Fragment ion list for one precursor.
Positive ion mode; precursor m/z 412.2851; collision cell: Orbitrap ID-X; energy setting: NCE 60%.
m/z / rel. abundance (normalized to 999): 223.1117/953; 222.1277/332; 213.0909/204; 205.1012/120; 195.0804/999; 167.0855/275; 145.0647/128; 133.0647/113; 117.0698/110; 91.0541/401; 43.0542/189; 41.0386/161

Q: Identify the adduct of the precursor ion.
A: [M+H]+
Q: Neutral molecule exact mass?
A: 411.2773
Q: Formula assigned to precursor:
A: C26H38NO3+
Q: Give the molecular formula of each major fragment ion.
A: 223.1117 C16H15O+, 195.0804 C14H11O+, 91.0541 C7H7+
Q: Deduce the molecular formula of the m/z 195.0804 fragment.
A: C14H11O+
Q: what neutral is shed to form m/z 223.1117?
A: C10H23NO2
Q: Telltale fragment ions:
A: 91.0541 = benzyl/tropylium
Q: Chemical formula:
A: C26H37NO3
Q: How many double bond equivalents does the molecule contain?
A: 9
Q: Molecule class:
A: Benzene and substituted derivatives / Diphenylmethanes
Q: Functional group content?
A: ester; alcohol; tertiary amine; benzene ring
Q: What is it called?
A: Fesoterodine
Q: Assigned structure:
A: CC(C)C(=O)Oc1ccc(CO)cc1C(CCN(C(C)C)C(C)C)c1ccccc1
